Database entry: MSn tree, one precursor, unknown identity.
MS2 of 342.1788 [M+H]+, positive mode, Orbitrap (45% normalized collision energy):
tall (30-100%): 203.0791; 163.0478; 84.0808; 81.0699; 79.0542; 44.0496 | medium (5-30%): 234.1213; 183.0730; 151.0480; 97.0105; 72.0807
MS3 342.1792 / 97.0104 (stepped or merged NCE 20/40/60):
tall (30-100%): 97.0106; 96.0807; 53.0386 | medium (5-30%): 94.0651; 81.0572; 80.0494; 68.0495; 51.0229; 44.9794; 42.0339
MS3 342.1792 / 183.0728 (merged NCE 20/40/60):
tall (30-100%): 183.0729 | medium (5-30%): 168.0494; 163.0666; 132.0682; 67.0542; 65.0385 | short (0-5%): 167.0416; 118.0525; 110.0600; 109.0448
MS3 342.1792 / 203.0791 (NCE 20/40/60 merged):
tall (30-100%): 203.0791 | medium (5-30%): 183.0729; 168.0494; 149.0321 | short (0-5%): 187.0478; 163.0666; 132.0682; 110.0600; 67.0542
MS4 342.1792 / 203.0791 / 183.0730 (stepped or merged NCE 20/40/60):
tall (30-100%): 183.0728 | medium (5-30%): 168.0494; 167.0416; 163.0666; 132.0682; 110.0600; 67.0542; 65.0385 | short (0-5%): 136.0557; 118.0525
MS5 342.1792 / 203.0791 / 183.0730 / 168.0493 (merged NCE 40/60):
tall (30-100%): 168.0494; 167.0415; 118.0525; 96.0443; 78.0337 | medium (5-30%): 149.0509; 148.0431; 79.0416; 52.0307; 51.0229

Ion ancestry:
C17H23F3N3O+, minus C8H14FNO gives C9H9F2N2+
C17H23F3N3O+, minus C8H13NO gives C9H10F3N2+, minus FH gives C9H9F2N2+, minus CH3 gives C8H6F2N2+
Formula	C17H22F3N3O
Smiles	C#CCCCCC(=O)N(C)CC1CCc2nc(C(F)(F)F)cn2C1
